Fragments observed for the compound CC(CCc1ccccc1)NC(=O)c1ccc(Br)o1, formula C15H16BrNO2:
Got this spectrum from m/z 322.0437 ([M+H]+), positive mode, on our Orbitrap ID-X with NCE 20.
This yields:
91.0542	381	C7H7+
133.1012	55	C10H13+
172.9234	51	C5H2BrO2+
189.9498	999	C5H5BrNO2+
322.0437	308	C15H17BrNO2+
